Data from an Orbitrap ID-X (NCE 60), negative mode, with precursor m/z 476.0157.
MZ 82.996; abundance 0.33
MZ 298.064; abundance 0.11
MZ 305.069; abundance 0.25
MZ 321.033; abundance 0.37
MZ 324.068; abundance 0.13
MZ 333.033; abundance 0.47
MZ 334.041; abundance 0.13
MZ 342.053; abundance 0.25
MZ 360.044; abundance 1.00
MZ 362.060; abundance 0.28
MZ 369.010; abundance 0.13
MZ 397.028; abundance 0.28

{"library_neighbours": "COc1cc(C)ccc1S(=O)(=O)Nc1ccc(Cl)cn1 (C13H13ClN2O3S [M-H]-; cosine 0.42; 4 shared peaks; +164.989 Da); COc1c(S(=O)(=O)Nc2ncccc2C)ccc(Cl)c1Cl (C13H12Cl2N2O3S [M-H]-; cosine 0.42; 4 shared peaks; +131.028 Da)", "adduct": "[M-H]-", "neutral_mass": "477.0229", "candidate_formulas": "C18H17Cl2NO10 (+0.1 ppm), C20H14Cl2FN5O2S (+0.1 ppm), C17H17ClNO11P (+0.4 ppm), C18H13ClFN7O2S2 (-3.1 ppm), C17H20Cl2F3NO3S2 (+3.4 ppm); 213 CHNOPSFCl formulas within 5 ppm", "formula": "C20H14Cl2FN5O2S", "smiles": "CS(=O)(=O)Nc1cc(-c2ccc3ncnc(Nc4ccc(F)c(Cl)c4)c3c2)cnc1Cl"}
